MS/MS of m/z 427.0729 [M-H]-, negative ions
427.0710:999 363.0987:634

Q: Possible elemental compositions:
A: C21H18Cl2N4O2 (-1.2 ppm), C17H18F2N4O3S2 (+3.1 ppm), C20H14F6N2S (+4.6 ppm); 152 CHNOPSFCl formulas within 5 ppm
Q: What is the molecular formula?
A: C21H18Cl2N4O2
Q: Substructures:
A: aniline nitrogen; benzene ring; pyridine; morpholine; imidazole; aryl chloride
Q: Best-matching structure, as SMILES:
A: Cn1c(=O)c(-c2nc3ccc(N4CCOCC4)cc3[nH]2)c(Cl)c2cc(Cl)ccc21
Q: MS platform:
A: Orbitrap ID-X
Q: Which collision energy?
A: 45% (normalized)
